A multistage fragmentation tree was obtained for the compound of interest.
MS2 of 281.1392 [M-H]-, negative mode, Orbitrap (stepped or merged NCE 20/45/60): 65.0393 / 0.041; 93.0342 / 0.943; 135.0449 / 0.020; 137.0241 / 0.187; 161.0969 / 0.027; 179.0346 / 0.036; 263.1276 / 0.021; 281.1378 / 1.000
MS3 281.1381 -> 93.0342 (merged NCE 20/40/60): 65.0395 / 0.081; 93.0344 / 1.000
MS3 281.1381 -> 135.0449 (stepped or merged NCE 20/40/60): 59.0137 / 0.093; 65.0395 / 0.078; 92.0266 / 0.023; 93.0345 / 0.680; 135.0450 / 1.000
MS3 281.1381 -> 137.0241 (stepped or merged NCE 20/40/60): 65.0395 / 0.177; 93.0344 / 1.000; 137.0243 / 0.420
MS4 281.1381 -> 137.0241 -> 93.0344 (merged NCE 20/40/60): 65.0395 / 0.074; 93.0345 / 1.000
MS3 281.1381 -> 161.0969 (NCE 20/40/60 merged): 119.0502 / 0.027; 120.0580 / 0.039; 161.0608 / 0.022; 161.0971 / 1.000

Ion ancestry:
C15H21O5- -(C9H16O4)-> C6H5O-
C15H21O5- -(C7H14O3)-> C8H7O2-
C15H21O5- -(C8H16O2)-> C7H5O3- -(CO2)-> C6H5O-
C15H21O5- -(C4H8O4)-> C11H13O-
Top-ranked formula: C15H22O5. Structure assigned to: Hydroxysydonic acid. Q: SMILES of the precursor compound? CC(C)(O)CCCC(C)(O)c1ccc(C(=O)O)cc1O. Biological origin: Aspergillus sydowii.
